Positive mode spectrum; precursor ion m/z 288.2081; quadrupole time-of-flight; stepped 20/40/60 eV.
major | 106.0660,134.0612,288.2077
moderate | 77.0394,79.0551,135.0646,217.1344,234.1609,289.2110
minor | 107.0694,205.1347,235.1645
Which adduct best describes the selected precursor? [M+H]+. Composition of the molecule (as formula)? C17H25N3O. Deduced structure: Cc1ccc(C(=O)N2CCC(NCC3CC3)CC2)c(C)n1.
